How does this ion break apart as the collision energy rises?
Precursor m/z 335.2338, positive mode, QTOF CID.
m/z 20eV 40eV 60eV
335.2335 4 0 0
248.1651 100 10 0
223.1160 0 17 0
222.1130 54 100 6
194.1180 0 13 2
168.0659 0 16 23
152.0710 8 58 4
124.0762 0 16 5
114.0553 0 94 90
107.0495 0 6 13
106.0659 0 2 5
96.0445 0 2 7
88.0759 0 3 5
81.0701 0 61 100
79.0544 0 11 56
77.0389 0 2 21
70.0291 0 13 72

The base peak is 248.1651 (C15H22NO2+) when the collision energy is low and 81.0701 (C6H9+) when it is high.
adduct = [M+H]+
fragments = 248.1651 C15H22NO2+, 222.1130 C12H16NO3+, 194.1180 C11H16NO2+, 168.0659 C8H10NO3+, 152.0710 C8H10NO2+, 124.0762 C7H10NO+, 114.0553 C5H8NO2+, 107.0495 C7H7O+
formula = C19H30N2O3
smiles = CC(CCC1CC1)NC(=O)C1CC=CCC1C(=O)N1CCOCC1
